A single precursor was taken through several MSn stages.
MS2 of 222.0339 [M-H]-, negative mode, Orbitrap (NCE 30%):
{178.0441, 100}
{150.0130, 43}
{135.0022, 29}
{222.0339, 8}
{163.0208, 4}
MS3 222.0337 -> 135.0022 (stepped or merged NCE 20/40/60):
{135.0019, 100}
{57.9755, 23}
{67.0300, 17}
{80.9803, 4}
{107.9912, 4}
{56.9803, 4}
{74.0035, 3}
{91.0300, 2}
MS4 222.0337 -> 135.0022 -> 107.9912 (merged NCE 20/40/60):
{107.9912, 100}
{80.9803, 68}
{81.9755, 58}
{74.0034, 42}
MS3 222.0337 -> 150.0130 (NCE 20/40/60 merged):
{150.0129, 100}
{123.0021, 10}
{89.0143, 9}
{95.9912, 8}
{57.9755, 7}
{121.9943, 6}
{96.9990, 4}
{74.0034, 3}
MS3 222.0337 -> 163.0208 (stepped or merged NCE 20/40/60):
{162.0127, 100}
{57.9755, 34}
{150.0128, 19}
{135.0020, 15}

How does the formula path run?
C9H8N3O2S- -(C3H5NO2)-> C6H3N2S- -(CHN)-> C5H2NS-
C9H8N3O2S- -(C3H4O2)-> C6H4N3S-
C9H8N3O2S- -(C2H3O2)-> C7H5N3S-
FORMULA	C9H9N3O2S
SMILES	CC(Nc1ncnc2sccc12)C(=O)O
